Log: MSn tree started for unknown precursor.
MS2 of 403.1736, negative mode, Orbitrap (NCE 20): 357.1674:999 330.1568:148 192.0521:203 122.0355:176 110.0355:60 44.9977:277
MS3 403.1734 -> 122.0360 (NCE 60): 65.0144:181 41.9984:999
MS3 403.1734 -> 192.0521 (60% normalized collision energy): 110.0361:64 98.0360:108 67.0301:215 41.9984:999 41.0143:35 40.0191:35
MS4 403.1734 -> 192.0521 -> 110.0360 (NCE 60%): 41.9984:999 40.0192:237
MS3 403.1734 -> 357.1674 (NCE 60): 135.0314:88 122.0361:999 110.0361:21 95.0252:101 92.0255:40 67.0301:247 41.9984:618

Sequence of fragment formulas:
C18H23N6O5- -(C11H17NO3)-> C7H6N5O2-
C18H23N6O5- -(CH2O2)-> C17H21N6O3-
Adduct: [M+HCOO]-
Formula: C17H22N6O3
Name: N-(1-cyclohexyl-5-oxopyrrolidin-3-yl)-2-{4-oxo-4H,5H-pyrazolo[1,5-d][1,2,4]triazin-5-yl}acetamide
Smiles: C1C(=O)N(C2CCCCC2)CC1NC(=O)Cn1ncn2nccc2c1=O
